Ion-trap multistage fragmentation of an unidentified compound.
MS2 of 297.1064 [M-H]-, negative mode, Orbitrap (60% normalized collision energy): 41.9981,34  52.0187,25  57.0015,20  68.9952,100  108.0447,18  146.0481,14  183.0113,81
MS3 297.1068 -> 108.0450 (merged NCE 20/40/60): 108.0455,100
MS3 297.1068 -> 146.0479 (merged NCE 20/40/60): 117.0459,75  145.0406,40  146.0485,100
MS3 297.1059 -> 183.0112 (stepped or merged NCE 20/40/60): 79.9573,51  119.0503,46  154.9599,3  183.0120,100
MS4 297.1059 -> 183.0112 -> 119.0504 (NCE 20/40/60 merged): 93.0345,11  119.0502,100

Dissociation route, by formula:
C11H16F3N2O4- -(C5H10F3NO3)-> C6H6NO-
C11H16F3N2O4- -(C3H10F3O3)-> C8H6N2O-
Formula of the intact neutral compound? C11H17F3N2O4. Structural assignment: COC1(C(=O)O)CCN(C(=O)N(C)CC(F)(F)F)CC1.
